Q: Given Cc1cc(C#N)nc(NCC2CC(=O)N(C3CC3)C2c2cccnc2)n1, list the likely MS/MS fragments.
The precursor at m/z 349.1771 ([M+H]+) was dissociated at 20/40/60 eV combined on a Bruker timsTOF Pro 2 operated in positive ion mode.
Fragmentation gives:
major (> 30 %): 147.0671 [C7H7N4+] / 203.1184 [C12H15N2O+] / 349.1770 [C19H21N6O+] | moderate (5–30 %): 118.0659 [C8H8N+] / 119.0733 [C8H9N+] / 130.0655 [C9H8N+] / 146.0606 [C9H8NO+] / 189.1139 [C10H13N4+] / 264.1251 [C15H14N5+] / 292.1198 [C16H14N5O+] | minor (≤ 5 %): 92.0498 [C6H6N+] / 149.1078 [C9H13N2+] / 158.0607 [C10H8NO+]
Collision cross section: 184.4
